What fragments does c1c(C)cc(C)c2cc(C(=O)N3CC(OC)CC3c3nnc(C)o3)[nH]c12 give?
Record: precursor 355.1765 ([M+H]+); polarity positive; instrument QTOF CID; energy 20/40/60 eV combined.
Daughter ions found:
+++, above 30% of base peak: 172.0771 [C11H10NO+]
++, 5-30%: 144.0817 [C10H10N+], 117.0709
+, below 5%: 355.1769 [C19H23N4O3+], 271.1448 [C16H19N2O2+]
CCS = 189.9
